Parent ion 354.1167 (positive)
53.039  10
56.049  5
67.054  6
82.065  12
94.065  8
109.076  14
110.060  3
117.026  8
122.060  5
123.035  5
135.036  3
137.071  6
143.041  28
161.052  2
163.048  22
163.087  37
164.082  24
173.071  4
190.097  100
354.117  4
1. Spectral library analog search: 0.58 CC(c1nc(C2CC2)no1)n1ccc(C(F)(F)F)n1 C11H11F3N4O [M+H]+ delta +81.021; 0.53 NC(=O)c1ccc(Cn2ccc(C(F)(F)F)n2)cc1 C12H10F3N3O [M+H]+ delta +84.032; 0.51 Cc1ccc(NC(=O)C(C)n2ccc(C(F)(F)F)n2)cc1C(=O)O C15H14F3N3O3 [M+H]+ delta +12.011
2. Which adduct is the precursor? [M+H]+
3. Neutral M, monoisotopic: 353.1100
4. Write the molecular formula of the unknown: C15H14F3N5O2
5. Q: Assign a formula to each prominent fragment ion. 190.097 C10H12N3O+, 164.082 C8H10N3O+, 163.048 C6H6F3N2+, 143.041 C6H5F2N2+, 122.060 C7H8NO+, 117.026 C4H3F2N2+, 94.065 C6H8N+, 82.065 C5H8N+
6. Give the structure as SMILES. Cc1ccc(-c2noc(C(C)n3ccc(C(F)(F)F)n3)n2)c(=O)n1C
7. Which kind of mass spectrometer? Orbitrap ID-X, MSn scans merged into one pseudo-MS2
8. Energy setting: stepped or merged NCE 20/30/40/60
